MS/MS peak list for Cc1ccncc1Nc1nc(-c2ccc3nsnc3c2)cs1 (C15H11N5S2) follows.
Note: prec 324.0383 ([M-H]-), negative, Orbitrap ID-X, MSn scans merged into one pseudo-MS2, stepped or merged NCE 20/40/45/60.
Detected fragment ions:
57.9755:25 132.0565:100 140.0254:2 161.0052:2 171.9974:4[C8H2N3S-] 173.0052:2[C8H3N3S-] 192.9897:14 199.0082:10 230.9803:39[C9H3N4S2-] 231.9881:67[C9H4N4S2-] 290.0504:12 324.0380:67[C15H10N5S2-]
